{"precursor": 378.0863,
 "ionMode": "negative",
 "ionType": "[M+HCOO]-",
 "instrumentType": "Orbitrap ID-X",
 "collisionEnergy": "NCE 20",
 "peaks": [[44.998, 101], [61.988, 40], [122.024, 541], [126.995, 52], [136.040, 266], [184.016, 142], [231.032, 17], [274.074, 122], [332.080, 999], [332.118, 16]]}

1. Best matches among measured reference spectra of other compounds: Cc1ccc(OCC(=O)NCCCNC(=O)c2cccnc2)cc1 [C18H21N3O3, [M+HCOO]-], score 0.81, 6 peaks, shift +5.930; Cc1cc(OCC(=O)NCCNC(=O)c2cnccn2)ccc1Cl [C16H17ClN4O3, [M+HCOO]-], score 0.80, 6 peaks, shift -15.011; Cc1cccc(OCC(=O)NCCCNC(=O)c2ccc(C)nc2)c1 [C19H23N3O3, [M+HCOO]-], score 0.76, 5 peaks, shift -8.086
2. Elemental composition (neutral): C16H16ClN3O3
3. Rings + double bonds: 10
4. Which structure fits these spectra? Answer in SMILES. O=C(COc1ccccc1Cl)NCCNC(=O)c1cccnc1
5. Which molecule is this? N-{2-[2-(2-Chloro-phenoxy)-acetylamino]-ethyl}-nicotinamide
